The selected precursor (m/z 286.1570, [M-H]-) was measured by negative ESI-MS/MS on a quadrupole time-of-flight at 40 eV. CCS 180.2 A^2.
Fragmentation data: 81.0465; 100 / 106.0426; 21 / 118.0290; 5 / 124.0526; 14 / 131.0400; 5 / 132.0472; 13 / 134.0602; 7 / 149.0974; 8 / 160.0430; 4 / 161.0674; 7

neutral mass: 287.1634
formula: C16H21N3O2
groups: amide; benzene ring; pyrazole
smiles: CCCOc1ccc(CNC(=O)c2ccnn2C)c(C)c1
name: 1-methyl-N-[(2-methyl-4-propoxyphenyl)methyl]-1H-pyrazole-5-carboxamide
